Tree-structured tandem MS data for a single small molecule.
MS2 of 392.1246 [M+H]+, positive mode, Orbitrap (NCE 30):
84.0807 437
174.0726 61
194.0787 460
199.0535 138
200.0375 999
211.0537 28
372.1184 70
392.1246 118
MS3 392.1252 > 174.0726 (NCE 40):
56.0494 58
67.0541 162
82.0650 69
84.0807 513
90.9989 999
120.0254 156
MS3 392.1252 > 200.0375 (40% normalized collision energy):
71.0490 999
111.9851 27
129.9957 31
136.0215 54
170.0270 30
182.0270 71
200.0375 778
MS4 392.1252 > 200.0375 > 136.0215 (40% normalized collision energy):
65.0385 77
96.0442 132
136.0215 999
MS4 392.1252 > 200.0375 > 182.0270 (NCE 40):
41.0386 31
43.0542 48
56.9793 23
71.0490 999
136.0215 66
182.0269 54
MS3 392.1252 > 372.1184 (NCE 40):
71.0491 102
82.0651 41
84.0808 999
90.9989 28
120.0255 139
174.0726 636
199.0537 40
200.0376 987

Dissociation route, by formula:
C16H21F3N3O3S+ -(C8H11FN2O2S)-> C8H10F2NO+
C16H21F3N3O3S+ -(FH)-> C16H20F2N3O3S+
Question: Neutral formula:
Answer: C16H20F3N3O3S
Question: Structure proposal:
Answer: O=C(NC1CCN(C(=O)CC(F)(F)F)CC1)c1csc(C2CCCO2)n1
